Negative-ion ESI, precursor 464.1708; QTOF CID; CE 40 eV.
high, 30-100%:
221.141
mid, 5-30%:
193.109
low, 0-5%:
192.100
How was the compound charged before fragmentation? [M+HCOO]-. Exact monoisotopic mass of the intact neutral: 419.1724. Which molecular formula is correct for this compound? C20H26ClN5O3. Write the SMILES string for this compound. CCOc1cc(NC2CCN(C(=O)NCc3ccc(Cl)cc3OC)CC2)ncn1.
